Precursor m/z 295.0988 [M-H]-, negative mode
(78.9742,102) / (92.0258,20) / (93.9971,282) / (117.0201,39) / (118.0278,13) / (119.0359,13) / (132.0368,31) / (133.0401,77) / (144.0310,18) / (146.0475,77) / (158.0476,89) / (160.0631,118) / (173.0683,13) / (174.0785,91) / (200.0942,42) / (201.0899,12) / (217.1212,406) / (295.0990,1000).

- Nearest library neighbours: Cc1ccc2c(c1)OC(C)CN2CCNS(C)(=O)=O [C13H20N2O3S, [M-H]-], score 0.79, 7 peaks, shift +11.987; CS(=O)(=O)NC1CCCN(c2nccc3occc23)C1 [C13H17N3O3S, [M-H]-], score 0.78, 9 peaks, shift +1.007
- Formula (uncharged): C11H16N6O2S
- Peak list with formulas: 217.1212 C10H13N6-; 200.0942 C10H10N5-; 174.0785 C8H8N5-; 160.0631 C7H6N5-; 158.0476 C7H4N5-; 146.0475 C6H4N5-; 93.9971 CH4NO2S-; 78.9742 HNO2S-
- Which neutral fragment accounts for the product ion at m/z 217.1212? CH2O2S
- What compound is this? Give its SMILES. CC1CN(c2ncnc3nc[nH]c23)CCN1S(C)(=O)=O
- Instrument: Bruker timsTOF Pro 2
- CE: 20/40/60 eV combined
- CCS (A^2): 164.4
